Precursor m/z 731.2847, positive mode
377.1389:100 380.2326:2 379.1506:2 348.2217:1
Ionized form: [2M+Na]+
Neutral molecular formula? C19H19FN4O2
What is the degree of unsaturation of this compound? 12
MS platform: Bruker timsTOF Pro 2
Collision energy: 60 eV
Collision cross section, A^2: 259.3
